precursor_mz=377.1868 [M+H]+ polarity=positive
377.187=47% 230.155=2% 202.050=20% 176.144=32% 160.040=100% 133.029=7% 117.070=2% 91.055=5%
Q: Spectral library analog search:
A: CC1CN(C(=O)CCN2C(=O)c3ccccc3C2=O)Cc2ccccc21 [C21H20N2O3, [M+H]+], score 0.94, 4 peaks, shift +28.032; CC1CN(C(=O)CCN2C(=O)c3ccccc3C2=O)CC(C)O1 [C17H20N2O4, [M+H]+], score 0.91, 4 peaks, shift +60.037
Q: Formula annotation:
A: C23H24N2O3
Q: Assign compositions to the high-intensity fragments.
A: 202.050 C11H8NO3+, 176.144 C12H18N+, 160.040 C9H6NO2+
Q: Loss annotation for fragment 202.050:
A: C12H17N
Q: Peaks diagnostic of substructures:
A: 91.055 = benzyl/tropylium
Q: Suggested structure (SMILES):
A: O=C(CCN1C(=O)c2ccccc2C1=O)N1CCC(Cc2ccccc2)CC1
Q: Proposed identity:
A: 2-[3-(4-benzylpiperidin-1-yl)-3-oxopropyl]-2,3-dihydro-1H-isoindole-1,3-dione
Q: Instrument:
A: Bruker timsTOF Pro 2
Q: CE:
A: stepped 20/40/60 eV
Q: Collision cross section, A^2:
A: 197.6
